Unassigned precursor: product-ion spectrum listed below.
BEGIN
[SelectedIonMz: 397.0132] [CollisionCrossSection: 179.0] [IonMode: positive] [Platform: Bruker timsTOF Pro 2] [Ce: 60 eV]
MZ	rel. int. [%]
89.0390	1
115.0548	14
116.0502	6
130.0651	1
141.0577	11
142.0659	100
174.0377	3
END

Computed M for [M+H]+: 397.0132 - 1.0073 = 396.0059
Elemental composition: C18H13BrN4S, +3.8 ppm, RDBE 14.
Interpreting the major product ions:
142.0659 C10H8N+, loss of C8H6BrN3S
141.0577 C10H7N+, loss of C8H7BrN3S
Suggested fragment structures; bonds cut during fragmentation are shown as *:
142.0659 *Cc1cccc2cccnc12
141.0577 *Cc1cccc2cccnc12
Record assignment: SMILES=Brc1ccccc1-c1nnc(SCc2cccc3cccnc23)[nH]1; formula=C18H13BrN4S
